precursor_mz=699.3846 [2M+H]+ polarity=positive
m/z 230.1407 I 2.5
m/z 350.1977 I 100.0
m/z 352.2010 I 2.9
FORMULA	C20H23N5O
FRAGMENTS	350.1977 C20H24N5O+
SMILES	Cc1cc(C)n(-c2ccc(N3CC(C)OC(c4ccccc4)C3)nn2)n1
INSTRUMENT	Bruker timsTOF Pro 2
COLLISION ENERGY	40 eV
